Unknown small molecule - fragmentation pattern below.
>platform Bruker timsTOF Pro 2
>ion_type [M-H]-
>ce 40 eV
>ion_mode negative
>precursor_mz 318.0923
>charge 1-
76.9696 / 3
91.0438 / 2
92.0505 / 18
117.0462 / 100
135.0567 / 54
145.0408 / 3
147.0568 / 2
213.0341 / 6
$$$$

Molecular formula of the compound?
C15H17N3O3S
Substructures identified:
amide; aniline nitrogen; sulfonamide; benzene ring; pyridine
Deduced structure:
CS(=O)(=O)Nc1ccccc1C(=O)NCCc1ccccn1
